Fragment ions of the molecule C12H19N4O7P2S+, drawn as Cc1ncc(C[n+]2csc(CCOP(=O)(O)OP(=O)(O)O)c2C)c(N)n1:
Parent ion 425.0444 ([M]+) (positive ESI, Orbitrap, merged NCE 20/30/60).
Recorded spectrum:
42.0337 4
81.0444 23
122.0709 100
126.0368 21
224.0141 5
303.9804 14
